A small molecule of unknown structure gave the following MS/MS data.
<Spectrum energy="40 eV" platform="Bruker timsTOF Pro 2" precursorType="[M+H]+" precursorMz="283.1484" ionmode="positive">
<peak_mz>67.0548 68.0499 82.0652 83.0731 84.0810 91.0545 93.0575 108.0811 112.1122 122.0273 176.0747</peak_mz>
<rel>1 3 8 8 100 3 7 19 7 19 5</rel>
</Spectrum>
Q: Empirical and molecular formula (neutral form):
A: C14H22N2O2S
Q: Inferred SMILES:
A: CCS(=O)(=O)N1CCC(Nc2ccc(C)cc2)CC1
